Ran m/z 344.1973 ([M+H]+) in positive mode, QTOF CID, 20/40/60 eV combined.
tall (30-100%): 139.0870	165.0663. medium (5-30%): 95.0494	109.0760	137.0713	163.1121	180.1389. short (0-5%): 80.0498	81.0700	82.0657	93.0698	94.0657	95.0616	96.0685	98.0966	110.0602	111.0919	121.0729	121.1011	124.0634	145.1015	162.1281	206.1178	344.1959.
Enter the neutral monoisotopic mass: 343.1896
Which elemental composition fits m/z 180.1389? C11H18NO+
How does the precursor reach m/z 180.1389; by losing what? C8H8N2O2
MolecularFormula: C19H25N3O3
Best-matching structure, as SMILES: Cc1ccc(C2CC(C)CCN2C(=O)Nc2c(C)ccn(C)c2=O)o1
Compound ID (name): N-(1,4-dimethyl-2-oxo-1,2-dihydropyridin-3-yl)-4-methyl-2-(5-methylfuran-2-yl)piperidine-1-carboxamide
